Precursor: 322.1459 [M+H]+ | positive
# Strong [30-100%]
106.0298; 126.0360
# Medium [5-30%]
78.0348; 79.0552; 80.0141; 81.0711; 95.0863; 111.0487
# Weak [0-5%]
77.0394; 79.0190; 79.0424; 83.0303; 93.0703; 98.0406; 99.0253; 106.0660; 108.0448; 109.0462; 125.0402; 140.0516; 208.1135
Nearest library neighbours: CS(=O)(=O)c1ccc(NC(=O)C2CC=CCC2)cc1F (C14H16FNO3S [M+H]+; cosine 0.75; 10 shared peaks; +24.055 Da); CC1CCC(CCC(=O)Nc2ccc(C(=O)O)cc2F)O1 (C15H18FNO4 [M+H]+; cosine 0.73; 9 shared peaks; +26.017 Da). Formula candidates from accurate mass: C17H20FNO4 (+3.1 ppm), C15H17F2N5O (-4.6 ppm), C15H20ClN5O (+9.3 ppm); 35 CHNOPSFCl formulas within 10 ppm. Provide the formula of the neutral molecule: C17H20FNO4. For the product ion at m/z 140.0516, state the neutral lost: C10H14O3. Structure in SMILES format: C1(CC(=O)Nc2ccc(OC(C)C(=O)O)c(F)c2)=CCCCC1. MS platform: Bruker timsTOF Pro 2. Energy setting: 60 eV. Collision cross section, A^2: 182.7.
